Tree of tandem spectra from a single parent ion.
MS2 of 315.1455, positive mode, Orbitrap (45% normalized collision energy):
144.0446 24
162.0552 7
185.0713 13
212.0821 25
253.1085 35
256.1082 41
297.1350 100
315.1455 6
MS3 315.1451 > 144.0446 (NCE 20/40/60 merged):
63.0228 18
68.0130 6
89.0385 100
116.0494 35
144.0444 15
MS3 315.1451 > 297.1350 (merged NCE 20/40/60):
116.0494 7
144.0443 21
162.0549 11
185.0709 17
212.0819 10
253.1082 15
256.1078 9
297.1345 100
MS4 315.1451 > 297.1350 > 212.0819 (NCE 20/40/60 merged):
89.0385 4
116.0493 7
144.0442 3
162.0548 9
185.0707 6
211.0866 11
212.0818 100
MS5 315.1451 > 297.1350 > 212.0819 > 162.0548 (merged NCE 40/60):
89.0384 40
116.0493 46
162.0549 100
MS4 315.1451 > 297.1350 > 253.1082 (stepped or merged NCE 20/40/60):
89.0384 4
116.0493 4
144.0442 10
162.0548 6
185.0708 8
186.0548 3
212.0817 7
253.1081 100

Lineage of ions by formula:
C16H19N4O3+ -(H2O)-> C16H17N4O2+ -(C4H7NO)-> C12H10N3O+
C16H19N4O3+ -(H2O)-> C16H17N4O2+ -(C2H4O)-> C14H13N4O+
adduct: [M+H]+
formula: C16H18N4O3
smiles: Cc1cc(Nc2ccccc2C(=O)O)nc(N2CCOCC2)n1
